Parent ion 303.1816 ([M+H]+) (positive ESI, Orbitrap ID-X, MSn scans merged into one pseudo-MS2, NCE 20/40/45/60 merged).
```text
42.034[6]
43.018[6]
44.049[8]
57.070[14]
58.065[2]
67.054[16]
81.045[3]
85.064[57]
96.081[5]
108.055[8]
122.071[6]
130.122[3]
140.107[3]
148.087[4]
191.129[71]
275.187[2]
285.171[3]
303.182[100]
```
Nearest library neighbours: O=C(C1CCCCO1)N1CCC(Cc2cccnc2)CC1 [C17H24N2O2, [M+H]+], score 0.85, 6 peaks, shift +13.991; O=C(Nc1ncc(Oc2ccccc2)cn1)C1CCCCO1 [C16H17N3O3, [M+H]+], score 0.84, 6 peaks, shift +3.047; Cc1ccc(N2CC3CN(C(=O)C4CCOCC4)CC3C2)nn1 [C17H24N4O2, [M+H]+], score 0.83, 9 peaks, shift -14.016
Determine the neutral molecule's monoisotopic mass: 302.1743
Formula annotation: C16H22N4O2
Assign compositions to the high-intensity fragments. 191.129 C10H15N4+; 85.064 C5H9O+; 67.054 C5H7+
Unsaturation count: 8
Which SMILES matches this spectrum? O=C(C1CCCCO1)N1CC2CN(c3ncccn3)CC2C1
